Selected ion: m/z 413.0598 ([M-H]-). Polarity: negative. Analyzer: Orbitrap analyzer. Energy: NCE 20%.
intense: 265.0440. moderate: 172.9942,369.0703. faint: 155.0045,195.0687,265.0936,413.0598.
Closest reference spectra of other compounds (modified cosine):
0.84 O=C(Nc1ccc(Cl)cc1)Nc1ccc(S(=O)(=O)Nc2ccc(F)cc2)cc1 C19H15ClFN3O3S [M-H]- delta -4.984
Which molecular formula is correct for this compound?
C20H15FN2O5S
Can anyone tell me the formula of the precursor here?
C20H14FN2O5S-
Annotate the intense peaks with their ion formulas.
369.0703 C19H14FN2O3S-
Neutral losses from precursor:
CO2 (carbon dioxide) to 369.0703
Predicted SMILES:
O=C(O)c1ccccc1C(=O)Nc1ccc(S(=O)(=O)Nc2ccc(F)cc2)cc1
Any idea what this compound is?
2-({4-[(4-fluoroanilino)sulfonyl]anilino}carbonyl)benzoic acid
